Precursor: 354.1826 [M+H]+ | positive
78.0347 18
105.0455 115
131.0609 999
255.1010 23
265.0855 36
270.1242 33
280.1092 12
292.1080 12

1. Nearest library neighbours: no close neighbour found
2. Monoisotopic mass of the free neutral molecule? 353.1739
3. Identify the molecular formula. C20H23N3O3
4. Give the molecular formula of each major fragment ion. 270.1242 C15H16N3O2+, 131.0609 C8H7N2+
5. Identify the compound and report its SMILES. CCC(C)C(=O)Nc1ccc(OC)c(OCc2cn3ccccc3n2)c1
6. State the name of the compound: N-[3-({imidazo[1,2-a]pyridin-2-yl}methoxy)-4-methoxyphenyl]-2-methylbutanamide
7. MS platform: Bruker timsTOF Pro 2
8. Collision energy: 40 eV
9. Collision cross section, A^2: 183.3
